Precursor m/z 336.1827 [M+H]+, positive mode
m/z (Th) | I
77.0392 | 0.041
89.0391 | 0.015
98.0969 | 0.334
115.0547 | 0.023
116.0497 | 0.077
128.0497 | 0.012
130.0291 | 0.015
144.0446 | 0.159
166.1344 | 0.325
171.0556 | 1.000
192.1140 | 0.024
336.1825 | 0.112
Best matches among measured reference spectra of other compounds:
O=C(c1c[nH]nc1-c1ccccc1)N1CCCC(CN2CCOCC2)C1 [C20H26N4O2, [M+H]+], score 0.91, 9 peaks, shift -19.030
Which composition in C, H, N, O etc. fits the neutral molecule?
C19H21N5O
Any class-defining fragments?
77.0392 = phenyl
Deduced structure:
O=C(c1c[nH]nc1-c1ccccc1)N1CCC(Cn2cccn2)CC1
Instrument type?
Bruker timsTOF Pro 2
Which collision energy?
20/40/60 eV combined
